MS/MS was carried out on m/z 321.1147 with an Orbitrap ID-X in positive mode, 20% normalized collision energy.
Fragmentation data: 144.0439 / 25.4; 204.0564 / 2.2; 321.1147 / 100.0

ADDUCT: [M+H]+
NEUTRAL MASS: 320.1073
FORMULA: C18H13FN4O
RDBE: 14
SMILES: Cc1c(C#N)cccc1C(=O)Nc1cn[nH]c1-c1ccccc1F
